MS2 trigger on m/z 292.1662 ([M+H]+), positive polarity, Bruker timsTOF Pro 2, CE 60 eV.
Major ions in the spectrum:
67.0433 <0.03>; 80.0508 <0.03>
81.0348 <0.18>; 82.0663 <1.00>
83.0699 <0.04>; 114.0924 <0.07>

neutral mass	291.1583
formula	C15H21N3O3
fragments	114.0924 C6H12NO+, 82.0663 C5H8N+, 81.0348 C5H5O+, 80.0508 C5H6N+
groups	amide; methoxy; tertiary amine; nitrile; pyrrolidine; furan
smiles	C1C(OC)CN(C)C1C(=O)N(CCC#N)Cc1ccco1
